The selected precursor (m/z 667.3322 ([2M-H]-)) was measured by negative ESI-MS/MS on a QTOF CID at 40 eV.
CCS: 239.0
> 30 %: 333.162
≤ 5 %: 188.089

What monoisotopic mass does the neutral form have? 334.1693. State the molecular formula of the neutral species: C18H23FN2O3. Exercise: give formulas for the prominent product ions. 333.162 C18H22FN2O3-. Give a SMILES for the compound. Cc1cc(F)ccc1N1CCCC(N2CCCC(C(=O)O)C2)C1=O.
